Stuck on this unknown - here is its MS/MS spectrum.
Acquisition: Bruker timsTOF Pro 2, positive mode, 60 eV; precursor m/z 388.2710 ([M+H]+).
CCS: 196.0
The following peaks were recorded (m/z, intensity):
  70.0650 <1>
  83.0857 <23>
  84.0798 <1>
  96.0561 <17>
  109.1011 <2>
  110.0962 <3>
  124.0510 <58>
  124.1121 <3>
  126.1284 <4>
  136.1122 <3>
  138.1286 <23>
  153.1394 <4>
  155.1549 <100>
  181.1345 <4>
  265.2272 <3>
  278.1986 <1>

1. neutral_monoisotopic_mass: 387.2634
2. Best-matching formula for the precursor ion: C21H34N5O2+
3. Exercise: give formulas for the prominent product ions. 155.1549 C9H19N2+, 124.0510 C5H6N3O+, 83.0857 C6H11+
4. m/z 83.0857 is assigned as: C6H11+
5. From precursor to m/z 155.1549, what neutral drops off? C12H15N3O2
6. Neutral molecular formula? C21H33N5O2
7. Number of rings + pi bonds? 8
8. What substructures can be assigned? amide, piperidine, pyrrolidine
9. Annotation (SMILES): Cc1n[nH]c(CC(=O)N2CCCC(C3CCN(C(=O)C4CCCCC4)C3)C2)n1
10. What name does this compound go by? 1-[3-(1-cyclohexanecarbonylpyrrolidin-3-yl)piperidin-1-yl]-2-(3-methyl-1H-1,2,4-triazol-5-yl)ethan-1-one
